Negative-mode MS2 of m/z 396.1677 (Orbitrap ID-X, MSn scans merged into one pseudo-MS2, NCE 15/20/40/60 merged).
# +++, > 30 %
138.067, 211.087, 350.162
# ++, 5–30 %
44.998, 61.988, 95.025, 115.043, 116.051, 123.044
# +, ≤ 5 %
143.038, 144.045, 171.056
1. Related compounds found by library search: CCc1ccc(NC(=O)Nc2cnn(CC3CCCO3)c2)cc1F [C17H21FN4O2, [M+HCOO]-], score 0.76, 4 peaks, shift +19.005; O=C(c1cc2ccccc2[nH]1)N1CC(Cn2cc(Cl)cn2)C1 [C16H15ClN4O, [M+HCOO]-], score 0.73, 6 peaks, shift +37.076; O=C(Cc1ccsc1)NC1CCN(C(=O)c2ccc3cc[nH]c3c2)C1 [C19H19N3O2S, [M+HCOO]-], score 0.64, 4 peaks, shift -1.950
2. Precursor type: [M+HCOO]-
3. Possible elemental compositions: C19H21N5O2 (-0.1 ppm), C11H23ClFN9O (-0.9 ppm), C8H24ClF2N9O2 (-4.2 ppm); 20 CHNOPSFCl formulas within 5 ppm
4. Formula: C19H21N5O2
5. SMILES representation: c1ncc(N(C)C)nc1OC1CCN(C(=O)c2ccc3[nH]ccc3c2)C1
